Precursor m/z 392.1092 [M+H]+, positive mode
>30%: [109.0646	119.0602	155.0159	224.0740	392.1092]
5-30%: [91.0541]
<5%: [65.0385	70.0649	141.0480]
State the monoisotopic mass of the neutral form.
391.1024
Formulas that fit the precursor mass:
C16H23FNO5PS (+0.2 ppm), C20H20Cl2FN3 (+0.2 ppm), C18H21N3O3S2 (-1.3 ppm), C9H18F5N3O8 (+1.3 ppm); 74 CHNOPSFCl formulas within 5 ppm
Top-ranked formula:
C18H21N3O3S2
Can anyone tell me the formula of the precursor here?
C18H22N3O3S2+
RDBE:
10
List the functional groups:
amide; sulfonamide; benzene ring; pyrrolidine; thiazole
Can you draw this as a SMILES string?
Cc1ccc(S(=O)(=O)N2CCCC2C(=O)Nc2nc3c(s2)CCC3)cc1
MS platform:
Orbitrap ID-X
Which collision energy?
stepped or merged NCE 15/20/30/60
